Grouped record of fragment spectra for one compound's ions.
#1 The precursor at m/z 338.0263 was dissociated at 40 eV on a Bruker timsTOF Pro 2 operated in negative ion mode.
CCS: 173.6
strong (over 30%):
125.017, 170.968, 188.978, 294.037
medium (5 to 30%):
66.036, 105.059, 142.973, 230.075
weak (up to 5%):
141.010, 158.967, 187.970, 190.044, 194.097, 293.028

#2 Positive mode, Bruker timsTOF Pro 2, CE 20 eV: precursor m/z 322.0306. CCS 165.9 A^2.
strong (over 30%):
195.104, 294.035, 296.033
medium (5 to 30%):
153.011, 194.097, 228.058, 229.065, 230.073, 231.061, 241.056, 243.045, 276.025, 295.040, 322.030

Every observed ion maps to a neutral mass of 339.0336 from 338.0263 as [M-H]-, 339.0339 from 322.0306 as [M+H-H2O]+.
formula: C15H14ClNO4S
fragments: from the [M-H]- precursor, 294.037 C14H13ClNO2S-, 188.978 C7H6ClO2S-, 170.968 C7H4ClOS-, 125.017 C7H6Cl-, 105.059 C7H7N-
smiles: Cc1cc(Cl)ccc1S(=O)(=O)Nc1cccc(CC(=O)O)c1
